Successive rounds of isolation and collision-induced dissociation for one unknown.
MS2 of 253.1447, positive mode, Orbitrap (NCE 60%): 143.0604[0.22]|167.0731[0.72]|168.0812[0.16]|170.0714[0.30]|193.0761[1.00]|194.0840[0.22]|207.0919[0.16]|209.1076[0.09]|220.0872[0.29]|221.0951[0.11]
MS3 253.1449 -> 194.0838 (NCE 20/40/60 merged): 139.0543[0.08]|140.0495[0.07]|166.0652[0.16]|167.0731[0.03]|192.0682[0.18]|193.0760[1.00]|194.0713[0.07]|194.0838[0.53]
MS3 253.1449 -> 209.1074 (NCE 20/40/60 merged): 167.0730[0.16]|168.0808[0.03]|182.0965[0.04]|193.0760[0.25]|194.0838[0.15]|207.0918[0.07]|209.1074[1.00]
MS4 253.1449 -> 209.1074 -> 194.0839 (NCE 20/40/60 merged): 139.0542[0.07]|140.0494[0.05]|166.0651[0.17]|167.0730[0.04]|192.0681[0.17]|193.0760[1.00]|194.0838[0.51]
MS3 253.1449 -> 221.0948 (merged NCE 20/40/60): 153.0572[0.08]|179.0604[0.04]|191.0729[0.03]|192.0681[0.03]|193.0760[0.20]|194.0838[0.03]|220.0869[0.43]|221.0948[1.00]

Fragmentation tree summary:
C15H17N4+ -(C2H7N2)-> C13H10N2+
C15H17N4+ -(CH4N2)-> C14H13N2+ -(CH3)-> C13H10N2+
C15H17N4+ -(CH6N)-> C14H11N3+
Adduct: [M+H]+
Formula: C15H16N4
Smiles: CC1CCN(c2cccc(-n3cccn3)c2C#N)C1
